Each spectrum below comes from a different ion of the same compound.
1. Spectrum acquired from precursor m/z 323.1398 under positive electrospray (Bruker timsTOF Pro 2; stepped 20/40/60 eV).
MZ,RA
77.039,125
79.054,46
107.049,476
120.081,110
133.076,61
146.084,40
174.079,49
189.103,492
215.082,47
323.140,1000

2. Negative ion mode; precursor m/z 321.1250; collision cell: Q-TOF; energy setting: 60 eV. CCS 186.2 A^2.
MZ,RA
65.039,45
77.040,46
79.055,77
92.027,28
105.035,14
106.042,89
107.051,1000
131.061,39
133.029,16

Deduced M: 322.1325 from 323.1398 as [M+H]+; 322.1323 from 321.1250 as [M-H]-.
Formula: C19H18N2O3
Fragments: from the [M+H]+ precursor, 189.103 C11H13N2O+; 174.079 C10H10N2O+; 120.081 C8H10N+; 107.049 C7H7O+; 77.039 C6H5+
Smiles: Cc1coc(-c2ccc(C)c(NC(=O)Cc3cccc(O)c3)c2)n1
Name: 2-(3-hydroxyphenyl)-N-[2-methyl-5-(4-methyl-1,3-oxazol-2-yl)phenyl]acetamide
